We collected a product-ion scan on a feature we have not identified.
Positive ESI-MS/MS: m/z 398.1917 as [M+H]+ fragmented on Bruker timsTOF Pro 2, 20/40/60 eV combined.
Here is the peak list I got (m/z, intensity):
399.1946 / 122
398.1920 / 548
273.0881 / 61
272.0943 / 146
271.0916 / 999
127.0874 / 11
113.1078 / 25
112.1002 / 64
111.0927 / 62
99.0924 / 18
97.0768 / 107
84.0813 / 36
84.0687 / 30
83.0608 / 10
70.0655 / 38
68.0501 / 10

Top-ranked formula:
C19H28FN3O3S
Please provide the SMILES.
CC(C(=O)NC1CCCCC1)N1CCN(S(=O)(=O)c2ccccc2F)CC1
